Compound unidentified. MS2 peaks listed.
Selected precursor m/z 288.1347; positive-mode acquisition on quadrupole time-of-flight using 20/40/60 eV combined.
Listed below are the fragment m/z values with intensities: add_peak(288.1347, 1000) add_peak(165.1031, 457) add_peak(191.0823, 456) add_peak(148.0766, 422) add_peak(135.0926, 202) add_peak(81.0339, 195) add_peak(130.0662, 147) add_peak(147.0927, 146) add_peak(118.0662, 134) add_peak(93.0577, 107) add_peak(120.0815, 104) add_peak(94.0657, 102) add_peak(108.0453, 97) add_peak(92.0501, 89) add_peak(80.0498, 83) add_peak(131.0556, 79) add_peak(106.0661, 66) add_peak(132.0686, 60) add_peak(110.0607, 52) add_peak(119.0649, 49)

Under [M+H]+, neutral M equals 288.1347 - 1.0073 = 287.1274 Da.
Mass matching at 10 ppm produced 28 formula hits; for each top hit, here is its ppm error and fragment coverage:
C8H17N9OS -0.9 ppm, 77%
C15H17N3O3 +1.5 ppm, 96%
C10H18ClN7O +4.5 ppm, 94%
C9H18N7O2P +5.1 ppm, 98%
C8H14FN9O2 +6.9 ppm, 98%
Rather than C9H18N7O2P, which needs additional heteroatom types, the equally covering C15H17N3O3 is selected (+1.5 ppm, RDBE 9).
The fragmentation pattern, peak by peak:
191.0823 C10H11N2O2+, loss of C5H7NO
165.1031 C9H13N2O+, loss of C6H5NO2
148.0766 C9H10NO+, loss of C6H8N2O2
135.0926 C8H11N2+, loss of C7H7NO3
81.0339 C5H5O+, loss of C10H13N3O2
Structural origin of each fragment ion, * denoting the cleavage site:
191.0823 *C(=O)NC1CCOC1c1cccnc1
165.1031 *NC1CCOC1c1cccnc1
148.0766 *C1CCOC1c1cccnc1
81.0339 *Cc1ccoc1
The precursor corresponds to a C15H17N3O3 species with structure O=C(NCc1ccoc1)NC1CCOC1c1cccnc1.
